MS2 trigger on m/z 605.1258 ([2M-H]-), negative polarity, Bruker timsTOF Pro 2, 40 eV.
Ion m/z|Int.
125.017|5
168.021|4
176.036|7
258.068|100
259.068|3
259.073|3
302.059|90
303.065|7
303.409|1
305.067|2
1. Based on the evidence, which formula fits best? C16H14ClNO3
2. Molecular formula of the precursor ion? C32H27Cl2N2O6-
3. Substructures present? carboxylic acid, amide, benzene ring, aryl chloride
4. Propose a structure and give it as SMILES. Cc1c(NC(=O)Cc2ccc(Cl)cc2)cccc1C(=O)O
5. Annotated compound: 3-[2-(4-chlorophenyl)acetamido]-2-methylbenzoic acid
